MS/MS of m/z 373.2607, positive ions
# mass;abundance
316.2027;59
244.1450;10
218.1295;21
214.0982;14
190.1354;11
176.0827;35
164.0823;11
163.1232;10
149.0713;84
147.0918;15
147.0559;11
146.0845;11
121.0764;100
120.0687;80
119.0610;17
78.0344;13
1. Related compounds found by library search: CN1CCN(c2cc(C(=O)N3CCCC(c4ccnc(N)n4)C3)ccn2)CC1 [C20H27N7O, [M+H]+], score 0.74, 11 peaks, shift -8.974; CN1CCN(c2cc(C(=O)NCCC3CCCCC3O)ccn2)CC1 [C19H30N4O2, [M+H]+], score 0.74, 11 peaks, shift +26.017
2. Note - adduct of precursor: [M+H]+
3. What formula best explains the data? C21H32N4O2
4. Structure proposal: CN1CCN(c2cc(C(=O)N3CC(C)(C)OC4(CCCC4)C3)ccn2)CC1
5. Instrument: Bruker timsTOF Pro 2
6. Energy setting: 60 eV
7. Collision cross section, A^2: 201.5
